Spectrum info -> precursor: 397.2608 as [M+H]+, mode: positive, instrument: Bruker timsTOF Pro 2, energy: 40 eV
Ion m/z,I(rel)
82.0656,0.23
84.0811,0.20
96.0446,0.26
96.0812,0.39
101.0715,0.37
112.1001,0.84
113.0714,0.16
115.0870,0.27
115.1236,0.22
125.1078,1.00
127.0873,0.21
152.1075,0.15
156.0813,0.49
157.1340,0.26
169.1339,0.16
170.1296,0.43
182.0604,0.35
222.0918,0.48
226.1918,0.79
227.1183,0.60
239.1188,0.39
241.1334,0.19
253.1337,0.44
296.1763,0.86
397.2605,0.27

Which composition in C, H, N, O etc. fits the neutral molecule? C23H32N4O2
Give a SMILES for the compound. c1ccc2cccc(NC(=O)CN3CCCN(CC(=O)NC(C)(C)C)CC3)c2c1
